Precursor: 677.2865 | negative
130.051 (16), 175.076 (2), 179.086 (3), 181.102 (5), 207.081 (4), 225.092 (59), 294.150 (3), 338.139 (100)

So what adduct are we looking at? [2M-H]-. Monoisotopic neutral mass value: 339.1471. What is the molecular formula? C20H21NO4. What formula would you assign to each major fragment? 338.139 C20H20NO4-, 294.150 C19H20NO2-, 207.081 C15H11O-, 181.102 C14H13-, 130.051 C5H8NO3-. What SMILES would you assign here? O=C(O)C1COCCN1C(=O)CC(c1ccccc1)c1ccccc1. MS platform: Bruker timsTOF Pro 2. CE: 20/40/60 eV combined. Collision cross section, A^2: 253.3.
